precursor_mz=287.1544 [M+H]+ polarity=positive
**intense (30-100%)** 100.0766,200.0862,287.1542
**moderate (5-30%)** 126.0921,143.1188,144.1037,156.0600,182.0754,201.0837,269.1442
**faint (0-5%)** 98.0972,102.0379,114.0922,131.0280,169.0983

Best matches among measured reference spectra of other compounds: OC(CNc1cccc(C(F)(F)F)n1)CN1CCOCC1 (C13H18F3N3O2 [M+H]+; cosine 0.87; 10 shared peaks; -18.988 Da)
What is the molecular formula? C12H22N4O2S
Resolved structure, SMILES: CC(C)c1nsc(NCC(O)CN2CCOCC2)n1
MS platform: Bruker timsTOF Pro 2
Which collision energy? 20/40/60 eV combined
Collision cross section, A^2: 167.5
